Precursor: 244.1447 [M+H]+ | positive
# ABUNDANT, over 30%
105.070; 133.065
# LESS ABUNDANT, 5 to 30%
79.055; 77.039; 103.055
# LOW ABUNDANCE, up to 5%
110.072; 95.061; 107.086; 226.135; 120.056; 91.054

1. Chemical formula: C14H17N3O
2. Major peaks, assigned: 133.065 C9H9O+; 105.070 C8H9+; 77.039 C6H5+
3. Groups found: amide; benzene ring; pyrazole
4. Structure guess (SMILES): Cc1ccc(C(=O)Nc2c(C)n[nH]c2C)cc1C
5. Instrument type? Bruker timsTOF Pro 2
6. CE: 40 eV
7. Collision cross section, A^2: 168.4
